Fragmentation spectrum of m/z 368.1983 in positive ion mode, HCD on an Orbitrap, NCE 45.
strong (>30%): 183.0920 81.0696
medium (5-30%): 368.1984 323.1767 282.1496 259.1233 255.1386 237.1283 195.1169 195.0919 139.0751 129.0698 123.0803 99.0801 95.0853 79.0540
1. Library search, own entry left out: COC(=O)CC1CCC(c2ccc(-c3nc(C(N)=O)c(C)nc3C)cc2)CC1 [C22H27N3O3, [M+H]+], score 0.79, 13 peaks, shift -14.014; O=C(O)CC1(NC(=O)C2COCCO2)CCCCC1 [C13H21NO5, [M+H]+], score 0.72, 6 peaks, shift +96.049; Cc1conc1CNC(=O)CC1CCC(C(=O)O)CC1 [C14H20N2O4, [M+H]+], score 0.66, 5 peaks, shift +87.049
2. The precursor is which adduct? [M+H]+
3. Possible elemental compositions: C19H30NO4P (-0.6 ppm), C21H25N3O3 (+3.9 ppm), C13H26F5N3O3 (+4.3 ppm); 24 CHNOPSFCl formulas within 5 ppm
4. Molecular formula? C21H25N3O3
5. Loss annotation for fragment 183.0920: C9H15NO3
6. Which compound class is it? Organoheterocyclic compounds > Diazines > Pyrazines
7. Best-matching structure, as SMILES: Cc1nc(C)c(-c2ccc(C3CCC(CC(=O)O)CC3)cc2)nc1C(N)=O
